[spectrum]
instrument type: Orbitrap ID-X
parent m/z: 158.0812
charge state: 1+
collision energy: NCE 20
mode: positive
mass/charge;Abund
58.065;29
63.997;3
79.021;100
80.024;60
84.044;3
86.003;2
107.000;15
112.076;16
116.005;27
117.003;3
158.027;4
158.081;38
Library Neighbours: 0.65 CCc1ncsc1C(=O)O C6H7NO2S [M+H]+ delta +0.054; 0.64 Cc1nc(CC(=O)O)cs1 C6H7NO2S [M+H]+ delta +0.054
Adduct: [M+H]+
Neutral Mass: 157.0739
Formula: C7H11NO3
Neutral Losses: CH2O2 (formic acid (or H2O + CO)) to 112.076
Groups: carboxylic acid, lactam
Smiles: CCN1CC(C(=O)O)CC1=O
